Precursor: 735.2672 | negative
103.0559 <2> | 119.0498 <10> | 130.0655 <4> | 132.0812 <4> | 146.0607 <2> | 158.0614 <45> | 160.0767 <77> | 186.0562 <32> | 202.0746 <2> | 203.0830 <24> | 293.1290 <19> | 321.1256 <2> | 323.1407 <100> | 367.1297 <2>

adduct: [2M-H]-
formula: C20H20N2O5
precursor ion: C40H39N4O10-
fragments: 323.1407 C19H19N2O3-, 293.1290 C18H17N2O2-, 203.0830 C11H11N2O2-, 186.0562 C11H8NO2-, 160.0767 C10H10NO-, 158.0614 C10H8NO-, 130.0655 C9H8N-, 119.0498 C8H7O-
name: 2-methoxy-5-{[(1-methyl-2-oxo-1,2,3,4-tetrahydroquinolin-4-yl)formamido]methyl}benzoic acid
smiles: COc1ccc(CNC(=O)C2CC(=O)N(C)c3ccccc32)cc1C(=O)O
instrument: Bruker timsTOF Pro 2
collision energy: 60 eV
ccs: 258.7
